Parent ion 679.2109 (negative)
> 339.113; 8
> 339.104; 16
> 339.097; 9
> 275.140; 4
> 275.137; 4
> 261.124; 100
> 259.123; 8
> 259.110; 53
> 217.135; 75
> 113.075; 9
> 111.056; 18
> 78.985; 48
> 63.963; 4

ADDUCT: [2M-H]-
FORMULA: C15H20N2O5S
PRECURSOR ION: C30H39N4O10S2-
SMILES: CS(=O)(=O)N1CCCC1C(=O)NCCc1cccc(C(=O)O)c1
INSTRUMENT: Bruker timsTOF Pro 2
COLLISION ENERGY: 60 eV
CCS: 245.4
